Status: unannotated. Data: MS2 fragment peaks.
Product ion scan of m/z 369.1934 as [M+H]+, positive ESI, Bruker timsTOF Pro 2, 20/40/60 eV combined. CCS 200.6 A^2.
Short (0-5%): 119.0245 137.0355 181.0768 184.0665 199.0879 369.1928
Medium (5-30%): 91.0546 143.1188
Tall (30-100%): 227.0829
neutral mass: 368.1848
fragments: 227.0829 C13H11N2O2+, 143.1188 C7H15N2O+, 91.0546 C7H7+
formula: C20H24N4O3
groups: tertiary amine, urea, benzene ring, pyridine, piperazine, morpholine
smiles: C1CN2CCOCC2CN1C(=O)Nc1ccc(Oc2ccc(C)cc2)nc1
